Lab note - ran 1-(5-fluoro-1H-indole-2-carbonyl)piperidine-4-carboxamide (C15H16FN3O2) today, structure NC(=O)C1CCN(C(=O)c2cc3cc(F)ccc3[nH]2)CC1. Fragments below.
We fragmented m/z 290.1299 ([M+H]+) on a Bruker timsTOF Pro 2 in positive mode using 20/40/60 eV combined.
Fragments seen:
peakList = [(290.1300,16,"C15H17FN3O2+"),(162.0354,92,"C9H5FNO+"),(155.0816,19,"C7H11N2O2+"),(134.0403,36,"C8H5FN+"),(129.1025,100,"C6H13N2O+"),(112.0758,88,"C6H10NO+"),(107.0293,63),(84.0804,25,"C5H10N+")]
Collision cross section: 165.8
